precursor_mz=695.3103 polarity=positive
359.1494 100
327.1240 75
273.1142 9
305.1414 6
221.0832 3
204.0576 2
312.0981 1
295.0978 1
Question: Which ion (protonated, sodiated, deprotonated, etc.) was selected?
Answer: [2M+Na]+
Question: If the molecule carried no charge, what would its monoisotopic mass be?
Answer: 336.1598
Question: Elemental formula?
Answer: C16H21FN4O3
Question: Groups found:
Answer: amide, methoxy, benzene ring, aryl fluoride
Question: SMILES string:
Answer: CCC(NC(=O)c1nc(C)n(-c2ccc(F)cc2)n1)C(OC)OC
Question: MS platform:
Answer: Bruker timsTOF Pro 2
Question: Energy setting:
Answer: 60 eV
Question: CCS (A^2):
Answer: 271.3
